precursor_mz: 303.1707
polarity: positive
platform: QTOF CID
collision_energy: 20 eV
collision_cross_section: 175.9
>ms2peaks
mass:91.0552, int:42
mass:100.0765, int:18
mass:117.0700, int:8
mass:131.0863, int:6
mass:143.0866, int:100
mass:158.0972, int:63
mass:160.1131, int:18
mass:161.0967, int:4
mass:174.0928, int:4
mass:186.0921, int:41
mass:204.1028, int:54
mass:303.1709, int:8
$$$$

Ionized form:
[M+H]+
Calc. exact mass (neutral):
302.1630
Q: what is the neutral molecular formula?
C17H22N2O3
Deduced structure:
O=C(NC1C2COCC21)N1CCC(CO)(c2ccccc2)C1
